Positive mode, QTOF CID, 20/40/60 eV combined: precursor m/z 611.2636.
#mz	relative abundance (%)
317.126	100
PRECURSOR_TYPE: [2M+Na]+
What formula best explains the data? C18H18N2O2
Fragmentation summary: 317.126 C18H18N2NaO2+
What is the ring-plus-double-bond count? 11
